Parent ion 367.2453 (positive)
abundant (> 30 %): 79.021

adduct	[M+Na]+
formula	C19H36O5
instrument	Orbitrap ID-X
collision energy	45% (normalized)
